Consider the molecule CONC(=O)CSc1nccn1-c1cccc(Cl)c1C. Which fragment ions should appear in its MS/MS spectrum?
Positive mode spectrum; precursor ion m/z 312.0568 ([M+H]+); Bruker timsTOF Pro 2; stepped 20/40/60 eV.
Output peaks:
-----
143.073  0.218
156.069  0.819
164.027  0.582
169.077  0.210
178.042  1.000
191.038  0.757
202.057  0.211
203.038  0.206
237.025  0.764
265.020  0.908
280.031  0.177
312.057  0.517
-----
